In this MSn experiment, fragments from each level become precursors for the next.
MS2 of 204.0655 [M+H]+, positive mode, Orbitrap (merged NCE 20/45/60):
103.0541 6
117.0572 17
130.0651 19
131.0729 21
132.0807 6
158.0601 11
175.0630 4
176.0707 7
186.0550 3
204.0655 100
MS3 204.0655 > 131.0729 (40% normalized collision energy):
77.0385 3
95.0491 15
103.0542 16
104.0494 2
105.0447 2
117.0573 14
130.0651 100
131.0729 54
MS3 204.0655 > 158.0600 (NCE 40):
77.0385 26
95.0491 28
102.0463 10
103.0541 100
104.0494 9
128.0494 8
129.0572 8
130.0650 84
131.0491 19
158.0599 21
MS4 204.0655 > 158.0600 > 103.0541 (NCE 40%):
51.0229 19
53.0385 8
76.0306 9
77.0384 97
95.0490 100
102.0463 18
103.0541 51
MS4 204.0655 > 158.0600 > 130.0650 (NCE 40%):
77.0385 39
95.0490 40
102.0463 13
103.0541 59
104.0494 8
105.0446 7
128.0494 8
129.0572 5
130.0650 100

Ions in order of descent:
C11H10NO3+ -(C2HO3)-> C9H9N+
C11H10NO3+ -(CH2O2)-> C10H8NO+ -(C2HNO)-> C8H7+
C11H10NO3+ -(CH2O2)-> C10H8NO+ -(CO)-> C9H8N+
- Elemental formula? C11H9NO3
- Annotation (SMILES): c1(C)nc(-c2ccco2)ccc1C(=O)O
